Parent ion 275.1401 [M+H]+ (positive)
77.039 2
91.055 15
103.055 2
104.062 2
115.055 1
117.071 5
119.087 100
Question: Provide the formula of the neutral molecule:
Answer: C15H18N2O3
Question: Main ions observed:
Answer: 119.087 C9H11+, 117.071 C9H9+, 91.055 C7H7+
Question: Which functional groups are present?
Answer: carboxylic acid; tertiary amine; benzene ring
Question: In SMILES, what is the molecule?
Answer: Cc1ccc(C)c(CN(C)Cc2nc(C(=O)O)co2)c1
Question: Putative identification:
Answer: 2-({[(2,5-dimethylphenyl)methyl](methyl)amino}methyl)-1,3-oxazole-4-carboxylic acid
Question: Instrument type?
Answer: Bruker timsTOF Pro 2
Question: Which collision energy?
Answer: 40 eV
Question: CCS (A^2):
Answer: 163.8
